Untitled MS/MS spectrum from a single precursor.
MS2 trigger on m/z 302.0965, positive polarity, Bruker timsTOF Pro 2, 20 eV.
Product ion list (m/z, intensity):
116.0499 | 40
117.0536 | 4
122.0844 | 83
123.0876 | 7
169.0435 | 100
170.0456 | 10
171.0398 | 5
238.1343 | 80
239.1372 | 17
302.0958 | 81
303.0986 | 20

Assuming [M+H]+, what neutral mass results? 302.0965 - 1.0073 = 301.0892 Da.
The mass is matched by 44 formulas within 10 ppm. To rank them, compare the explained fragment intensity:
C12H16FN3O3S -1.4 ppm, 85%
C15H15N3O2S +2.4 ppm, 84%
C7H11F4N7O2 -6.0 ppm, 67%
Parsimony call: C15H15N3O2S (+2.4 ppm, RDBE 10) beats C12H16FN3O3S, which covers the fragments equally but needs more heteroatom kinds.
MS2 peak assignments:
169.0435 C7H9N2OS+, loss of C8H7NO
122.0844 C7H10N2+, loss of C8H6NO2S
116.0499 C8H6N+, loss of C7H10N2O2S
Portions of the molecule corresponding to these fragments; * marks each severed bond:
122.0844 *Nc1cc(C)cc(C)n1
116.0499 *Cc1ccc(C#N)cc1
In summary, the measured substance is Cc1cc(C)nc(NS(=O)(=O)Cc2ccc(C#N)cc2)c1, of composition C15H15N3O2S.
